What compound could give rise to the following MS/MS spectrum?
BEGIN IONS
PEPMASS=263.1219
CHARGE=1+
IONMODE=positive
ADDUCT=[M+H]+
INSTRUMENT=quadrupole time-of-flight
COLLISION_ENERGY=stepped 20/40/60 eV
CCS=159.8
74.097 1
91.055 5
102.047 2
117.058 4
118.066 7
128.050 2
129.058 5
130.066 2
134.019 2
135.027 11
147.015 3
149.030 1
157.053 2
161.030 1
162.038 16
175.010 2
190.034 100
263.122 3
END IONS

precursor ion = C14H19N2OS+
fragments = 190.034 C10H8NOS+, 162.038 C9H8NS+, 147.015 C8H5NS+
formula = C14H18N2OS
name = N-methyl-4-(5-methylthiophen-2-yl)-N-(propan-2-yl)-1H-pyrrole-3-carboxamide
smiles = Cc1ccc(-c2c[nH]cc2C(=O)N(C)C(C)C)s1
